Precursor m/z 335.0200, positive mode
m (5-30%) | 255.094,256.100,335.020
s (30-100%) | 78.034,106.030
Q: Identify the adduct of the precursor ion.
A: [M+H]+
Q: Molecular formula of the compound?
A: C15H12BrFN2O
Q: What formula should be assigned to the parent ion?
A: C15H13BrFN2O+
Q: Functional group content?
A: amide, benzene ring, pyridine, aryl fluoride, aryl bromide
Q: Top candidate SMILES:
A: O=C(c1ccccn1)N1CCCc2c(F)cc(Br)cc21
Q: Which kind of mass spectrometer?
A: Bruker timsTOF Pro 2
Q: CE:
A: stepped 20/40/60 eV
Q: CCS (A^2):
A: 164.3
